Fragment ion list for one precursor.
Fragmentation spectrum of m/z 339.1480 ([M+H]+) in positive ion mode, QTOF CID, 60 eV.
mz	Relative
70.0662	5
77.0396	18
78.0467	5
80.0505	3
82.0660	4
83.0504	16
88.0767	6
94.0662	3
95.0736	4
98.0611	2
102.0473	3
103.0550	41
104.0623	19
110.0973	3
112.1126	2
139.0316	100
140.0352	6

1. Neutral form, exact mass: 338.1397
2. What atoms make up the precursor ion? C17H24ClN2O3+
3. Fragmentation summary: 139.0316 C8H8Cl+; 103.0550 C8H7+; 95.0736 C6H9N+; 88.0767 C4H10NO+; 83.0504 C5H7O+; 82.0660 C5H8N+; 77.0396 C6H5+; 70.0662 C4H8N+
4. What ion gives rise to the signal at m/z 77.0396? C6H5+
5. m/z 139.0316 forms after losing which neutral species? C9H16N2O3
6. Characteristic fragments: 77.0396 = phenyl
7. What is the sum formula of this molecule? C17H23ClN2O3
8. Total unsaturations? 7
9. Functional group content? urea; benzene ring; morpholine; aryl chloride
10. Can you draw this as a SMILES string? Cc1ccc(Cl)cc1CNC(=O)N1CC(C)OC2(CCOC2)C1
